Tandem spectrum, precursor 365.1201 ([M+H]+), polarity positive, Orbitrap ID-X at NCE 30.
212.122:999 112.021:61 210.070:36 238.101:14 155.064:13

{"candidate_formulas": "C17H21ClN4OS (+1.0 ppm), C17H20F4O2S (+2.2 ppm), C11H25FN2O6S2 (-2.7 ppm), C12H16ClF3N8 (-2.8 ppm), C10H23F2N4O4PS (-4.8 ppm); 57 CHNOPSFCl formulas within 5 ppm", "formula": "C17H21ClN4OS", "fragments": "212.122 C10H18N3S+; 210.070 C9H12N3OS+; 112.021 C5H6NS+", "smiles": "Cc1nc(CN2CCCN(C(=O)Nc3cccc(Cl)c3)CC2)cs1"}
